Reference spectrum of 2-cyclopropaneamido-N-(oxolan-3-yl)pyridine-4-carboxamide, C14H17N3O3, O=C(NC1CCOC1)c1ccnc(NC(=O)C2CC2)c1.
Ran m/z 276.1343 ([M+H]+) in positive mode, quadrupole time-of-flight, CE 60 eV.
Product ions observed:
[78.035, 34%] [C5H4N+]
[93.045, 34%] [C5H5N2+]
[94.053, 89%] [C5H6N2+]
[95.061, 24%] [C5H7N2+]
[121.040, 52%] [C6H5N2O+]
[138.067, 100%] [C6H8N3O+]
[162.067, 29%] [C8H8N3O+]
[180.078, 16%] [C8H10N3O2+]
CCS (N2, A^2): 171.5
